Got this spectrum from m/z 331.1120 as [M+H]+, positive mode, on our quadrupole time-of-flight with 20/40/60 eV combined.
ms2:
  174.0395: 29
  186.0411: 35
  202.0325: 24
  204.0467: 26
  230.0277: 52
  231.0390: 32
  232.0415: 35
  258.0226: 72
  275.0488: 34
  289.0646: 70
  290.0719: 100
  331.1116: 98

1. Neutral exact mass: 330.1038
2. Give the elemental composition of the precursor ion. C17H19N2O3S+
3. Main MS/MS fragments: 290.0719 C14H14N2O3S+, 289.0646 C14H13N2O3S+, 258.0226 C13H8NO3S+, 232.0415 C12H10NO2S+, 230.0277 C12H8NO2S+
4. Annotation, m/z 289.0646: C14H13N2O3S+
5. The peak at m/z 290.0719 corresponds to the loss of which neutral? C3H5
6. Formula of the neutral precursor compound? C17H18N2O3S
7. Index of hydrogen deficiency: 10
8. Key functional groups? amide, methoxy, benzene ring, thiazole
9. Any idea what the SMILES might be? C=CCOc1ccc(C=Cc2ncc(C(=O)NC)s2)cc1OC
